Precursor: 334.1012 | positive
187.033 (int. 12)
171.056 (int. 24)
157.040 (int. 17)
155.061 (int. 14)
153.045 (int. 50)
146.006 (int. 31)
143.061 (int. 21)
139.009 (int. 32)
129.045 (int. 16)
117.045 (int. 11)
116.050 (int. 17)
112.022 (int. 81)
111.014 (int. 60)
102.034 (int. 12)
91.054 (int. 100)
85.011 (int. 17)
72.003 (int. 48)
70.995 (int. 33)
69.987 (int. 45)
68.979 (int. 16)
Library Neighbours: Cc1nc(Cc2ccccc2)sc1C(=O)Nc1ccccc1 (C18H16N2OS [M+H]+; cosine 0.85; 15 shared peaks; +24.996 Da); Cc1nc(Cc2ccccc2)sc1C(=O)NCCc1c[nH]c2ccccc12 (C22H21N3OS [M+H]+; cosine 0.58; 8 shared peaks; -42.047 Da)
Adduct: [M+H]+
Formula: C19H15N3OS
Diagnostic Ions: 91.054 = benzyl/tropylium
Rdbe: 14
Name: 2-benzyl-N-(3-cyanophenyl)-4-methyl-1,3-thiazole-5-carboxamide
Smiles: Cc1nc(Cc2ccccc2)sc1C(=O)Nc1cccc(C#N)c1
Instrument: Bruker timsTOF Pro 2
Collision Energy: 60 eV
Ccs: 184.5
